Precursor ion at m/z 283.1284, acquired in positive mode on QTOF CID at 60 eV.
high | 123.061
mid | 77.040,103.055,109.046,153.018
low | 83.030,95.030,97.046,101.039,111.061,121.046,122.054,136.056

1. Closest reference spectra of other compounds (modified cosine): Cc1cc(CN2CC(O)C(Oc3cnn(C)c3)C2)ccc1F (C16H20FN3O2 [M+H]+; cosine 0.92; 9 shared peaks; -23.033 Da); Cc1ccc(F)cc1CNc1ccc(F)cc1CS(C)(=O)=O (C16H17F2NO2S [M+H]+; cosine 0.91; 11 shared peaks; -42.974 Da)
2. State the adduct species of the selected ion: [M+H]+
3. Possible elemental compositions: C14H19FN2OS (+3.2 ppm), C13H21ClF2O2 (+4.6 ppm), C16H17F3O (-7.2 ppm), C11H23FN2OS2 (-8.7 ppm), C9H22N4O2S2 (+9.6 ppm); 25 CHNOPSFCl formulas within 10 ppm
4. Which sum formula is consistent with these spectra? C14H19FN2OS
5. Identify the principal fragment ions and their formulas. 153.018 C8H6FS+; 123.061 C8H8F+; 109.046 C7H6F+
6. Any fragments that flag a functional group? 109.046 = fluorobenzyl
7. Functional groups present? amide, secondary amine, thioether, benzene ring, pyrrolidine, aryl fluoride
8. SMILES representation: CSCc1cc(F)ccc1CNC(=O)C1CCNC1
9. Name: N-({4-fluoro-2-[(methylsulfanyl)methyl]phenyl}methyl)pyrrolidine-3-carboxamide
